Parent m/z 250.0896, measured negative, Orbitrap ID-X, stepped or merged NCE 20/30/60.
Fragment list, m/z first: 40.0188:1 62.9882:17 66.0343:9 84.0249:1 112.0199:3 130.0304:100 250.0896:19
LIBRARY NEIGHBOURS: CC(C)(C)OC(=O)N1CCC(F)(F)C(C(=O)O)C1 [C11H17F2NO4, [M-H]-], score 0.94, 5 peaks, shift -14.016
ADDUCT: [M-H]-
FORMULA: C10H15F2NO4
FRAGMENTS: 66.0343 C4H4N-
SMILES: CC(C)(C)OC(=O)N1CC(C(=O)O)(C(F)F)C1
